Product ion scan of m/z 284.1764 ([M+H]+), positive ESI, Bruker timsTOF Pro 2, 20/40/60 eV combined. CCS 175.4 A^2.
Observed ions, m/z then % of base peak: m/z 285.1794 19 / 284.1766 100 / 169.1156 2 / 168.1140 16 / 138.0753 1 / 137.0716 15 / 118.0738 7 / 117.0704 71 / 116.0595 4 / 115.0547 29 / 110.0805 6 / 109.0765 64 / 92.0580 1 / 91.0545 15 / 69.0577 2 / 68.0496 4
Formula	C17H21N3O
Name	N-(2,3-dihydro-1H-inden-1-yl)-2-(3,5-dimethyl-1H-pyrazol-4-yl)-N-methylacetamide
Smiles	Cc1n[nH]c(C)c1CC(=O)N(C)C1CCc2ccccc21
